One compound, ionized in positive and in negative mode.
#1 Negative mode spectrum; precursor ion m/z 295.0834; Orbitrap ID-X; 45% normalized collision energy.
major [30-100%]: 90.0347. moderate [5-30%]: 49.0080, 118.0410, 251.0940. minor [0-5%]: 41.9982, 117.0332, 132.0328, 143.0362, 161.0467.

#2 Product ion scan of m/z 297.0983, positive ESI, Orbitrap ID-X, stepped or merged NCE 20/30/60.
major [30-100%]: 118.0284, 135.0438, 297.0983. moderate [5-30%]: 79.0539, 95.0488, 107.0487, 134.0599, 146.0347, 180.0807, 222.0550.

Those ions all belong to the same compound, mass 296.0907 from 295.0834 as [M-H]-; 296.0910 from 297.0983 as [M+H]+.
Formula	C15H12N4O3
Fragments	from the [M+H]+ precursor, 146.0347 C7H4N3O+; 135.0438 C8H7O2+; 134.0599 C8H8NO+; 107.0487 C7H7O+; 79.0539 C6H7+
Smiles	O=C(O)c1cccc(CNC(=O)c2ccc3n[nH]nc3c2)c1
